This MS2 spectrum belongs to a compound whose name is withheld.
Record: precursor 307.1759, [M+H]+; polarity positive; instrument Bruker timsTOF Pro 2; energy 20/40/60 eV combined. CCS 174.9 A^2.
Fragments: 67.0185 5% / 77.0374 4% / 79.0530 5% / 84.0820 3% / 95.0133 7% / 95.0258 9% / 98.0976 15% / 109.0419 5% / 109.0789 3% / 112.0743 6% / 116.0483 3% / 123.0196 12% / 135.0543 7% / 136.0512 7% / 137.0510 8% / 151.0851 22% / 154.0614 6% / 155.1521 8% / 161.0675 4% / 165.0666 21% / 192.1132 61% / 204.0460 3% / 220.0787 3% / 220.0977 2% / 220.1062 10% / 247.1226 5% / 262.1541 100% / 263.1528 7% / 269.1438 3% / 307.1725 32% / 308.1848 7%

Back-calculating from [M+H]+, 307.1759 - 1.0073 yields a neutral mass of 306.1686 Da.
Mass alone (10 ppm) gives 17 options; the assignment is C15H22N4O3, error -1.9 ppm, RDBE 7.
Reading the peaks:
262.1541 C14H20N3O2+, loss of formamide (or NH3 + CO) (CH3NO)
192.1132 C10H14N3O+, loss of C5H9NO2
165.0666 C8H9N2O2+, loss of C7H14N2O
123.0196 C5H3N2O2+, loss of C10H20N2O
98.0976 C6H12N+, loss of C9H11N3O3
Answer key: N-(1-carbamoylcyclopentyl)-N-methyl-6-oxo-1-propyl-1,6-dihydropyridazine-3-carboxamide (C15H22N4O3); SMILES CCCn1nc(C(=O)N(C)C2(C(N)=O)CCCC2)ccc1=O
